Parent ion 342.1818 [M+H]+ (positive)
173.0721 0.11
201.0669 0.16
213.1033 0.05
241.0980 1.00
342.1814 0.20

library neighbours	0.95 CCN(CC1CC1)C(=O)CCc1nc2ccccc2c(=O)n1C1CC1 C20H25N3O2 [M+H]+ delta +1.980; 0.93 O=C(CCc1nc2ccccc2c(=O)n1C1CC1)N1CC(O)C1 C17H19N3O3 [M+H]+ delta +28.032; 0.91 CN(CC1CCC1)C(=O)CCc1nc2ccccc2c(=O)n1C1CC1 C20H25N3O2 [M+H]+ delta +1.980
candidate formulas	C16H24FN3O4 (-1.6 ppm), C19H23N3O3 (+1.7 ppm), C11H28ClN7OS (-5.7 ppm), C15H29ClFNO4 (-7.0 ppm); 40 CHNOPSFCl formulas within 10 ppm
formula	C19H23N3O3
groups	amide, benzene ring, morpholine, pyrimidine
smiles	CC1COCCN1C(=O)CCc1nc2ccccc2c(=O)n1C1CC1
instrument	Bruker timsTOF Pro 2
collision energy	20/40/60 eV combined
ccs	184.3
